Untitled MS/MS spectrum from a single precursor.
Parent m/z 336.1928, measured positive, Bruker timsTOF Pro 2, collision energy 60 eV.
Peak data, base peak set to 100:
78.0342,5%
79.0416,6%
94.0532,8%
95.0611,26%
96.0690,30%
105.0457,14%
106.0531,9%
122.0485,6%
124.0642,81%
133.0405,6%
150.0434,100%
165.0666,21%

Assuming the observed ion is [M+H]+, M is 336.1928 - 1.0073 = 335.1855 Da.
The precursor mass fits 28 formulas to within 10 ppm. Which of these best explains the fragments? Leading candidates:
C17H25N3O4 +3.0 ppm, 98%
C10H22FN9O3 +7.6 ppm, 87%
C12H23F2N7O2 -7.8 ppm, 87%
Assigned: C17H25N3O4; ppm error +3.0; rings + double bonds 7.
Product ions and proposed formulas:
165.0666 C8H9N2O2+, loss of C9H17NO2
150.0434 C7H6N2O2+, loss of C10H20NO2
124.0642 C6H8N2O+, loss of C11H18NO3
96.0690 C5H8N2+, loss of C12H18NO4
95.0611 C5H7N2+, loss of C12H19NO4
Proposed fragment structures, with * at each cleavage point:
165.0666 *C(=O)Nc1cc(C)cnc1OC
ID: COc1ncc(C)cc1NC(=O)NC(C)C1CC(C(=O)O)C1(C)C  FORMULA: C17H25N3O4
